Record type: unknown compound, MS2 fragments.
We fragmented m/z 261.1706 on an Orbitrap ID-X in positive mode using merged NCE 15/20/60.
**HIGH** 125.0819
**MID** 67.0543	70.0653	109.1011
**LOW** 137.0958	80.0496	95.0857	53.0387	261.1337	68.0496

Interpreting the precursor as [M+H]+ gives M = 261.1706 - 1.0073, i.e. 260.1633 Da.
The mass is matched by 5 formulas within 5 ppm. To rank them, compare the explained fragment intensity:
C14H20N4O -1.5 ppm, 100%
C7H17FN10 +4.4 ppm, 93%
C14H28S2 +0.3 ppm, 20%
C13H24O5 +3.7 ppm, 20%
C9H20F4N4 +3.5 ppm, 0%
C7H17FN10 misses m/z 109.1011; C14H20N4O gets it as C8H13+.
Fragment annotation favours C14H20N4O, with a -1.5 ppm error and RDBE of 7.
Fragment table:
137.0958 C9H13O+, loss of C5H8N4
125.0819 C5H9N4+, loss of C9H12O
109.1011 C8H13+, loss of C6H8N4O
70.0653 C4H8N+, loss of C10H13N3O
67.0543 C5H7+, loss of C9H14N4O
So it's O=C(CC1CC2CCC1C2)N1CCCc2n[nH]nc21, which fits C14H20N4O.
